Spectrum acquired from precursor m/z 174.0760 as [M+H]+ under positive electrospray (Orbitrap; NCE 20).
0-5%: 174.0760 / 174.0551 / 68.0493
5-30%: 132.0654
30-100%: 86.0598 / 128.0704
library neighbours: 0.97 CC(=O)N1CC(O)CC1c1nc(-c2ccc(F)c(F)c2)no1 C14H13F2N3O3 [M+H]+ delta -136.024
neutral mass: 173.0688
formula: C7H11NO4
precursor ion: C7H12NO4+
smiles: CC(=O)N1CC(O)CC1C(=O)O
